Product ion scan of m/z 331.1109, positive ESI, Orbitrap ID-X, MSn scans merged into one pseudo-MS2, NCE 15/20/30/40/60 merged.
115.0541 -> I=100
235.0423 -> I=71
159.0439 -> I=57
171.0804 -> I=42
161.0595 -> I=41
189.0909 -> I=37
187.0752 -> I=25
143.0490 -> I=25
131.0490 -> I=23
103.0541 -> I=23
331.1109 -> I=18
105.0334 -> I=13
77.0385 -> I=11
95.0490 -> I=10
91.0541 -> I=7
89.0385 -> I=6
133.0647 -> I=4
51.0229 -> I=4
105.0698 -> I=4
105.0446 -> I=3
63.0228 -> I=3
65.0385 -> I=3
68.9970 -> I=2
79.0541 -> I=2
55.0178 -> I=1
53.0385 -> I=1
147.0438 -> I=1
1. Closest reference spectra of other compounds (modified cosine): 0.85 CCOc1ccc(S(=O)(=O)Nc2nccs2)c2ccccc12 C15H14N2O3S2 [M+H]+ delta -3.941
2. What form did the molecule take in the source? [M+H]+
3. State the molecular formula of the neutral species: C17H18N2O3S
4. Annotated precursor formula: C17H19N2O3S+
5. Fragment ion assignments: 235.0423 C12H11O3S+; 171.0804 C12H11O+; 143.0490 C10H7O+; 115.0541 C9H7+; 77.0385 C6H5+
6. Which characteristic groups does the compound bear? benzene ring, imidazole
7. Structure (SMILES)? CCOc1ccc(S(=O)(=O)n2ccnc2CC)c2ccccc12
